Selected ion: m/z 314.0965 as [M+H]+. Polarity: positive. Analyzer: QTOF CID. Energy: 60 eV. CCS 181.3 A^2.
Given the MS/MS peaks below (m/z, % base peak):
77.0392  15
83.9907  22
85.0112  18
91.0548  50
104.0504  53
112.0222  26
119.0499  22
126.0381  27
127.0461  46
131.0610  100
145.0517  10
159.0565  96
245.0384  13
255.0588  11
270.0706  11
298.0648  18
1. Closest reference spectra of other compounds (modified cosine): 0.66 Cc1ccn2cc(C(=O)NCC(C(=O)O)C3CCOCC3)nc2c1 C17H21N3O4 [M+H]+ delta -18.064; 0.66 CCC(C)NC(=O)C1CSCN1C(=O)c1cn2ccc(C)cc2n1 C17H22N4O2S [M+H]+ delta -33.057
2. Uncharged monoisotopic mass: 313.0885
3. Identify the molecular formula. C16H15N3O2S
4. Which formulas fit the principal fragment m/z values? 159.0565 C9H7N2O+; 131.0610 C8H7N2+; 91.0548 C7H7+
5. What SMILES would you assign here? CC(C)c1ncc(-c2nc(-c3ccc4c(c3)CCO4)no2)s1
